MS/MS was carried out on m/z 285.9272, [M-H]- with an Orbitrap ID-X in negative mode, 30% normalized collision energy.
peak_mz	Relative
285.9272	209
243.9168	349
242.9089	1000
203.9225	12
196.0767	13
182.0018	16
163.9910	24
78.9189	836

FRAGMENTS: 243.9168 C8H4BrClNO-; 242.9089 C8H3BrClNO-; 78.9189 Br-
NEUTRAL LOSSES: C2H2O (ketene) to 243.9168
DIAGNOSTIC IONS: 78.9189 = bromide
FORMULA: C10H7BrClNO2
RDBE: 7
SMILES: CC(=O)Oc1c[nH]c2ccc(Br)c(Cl)c12
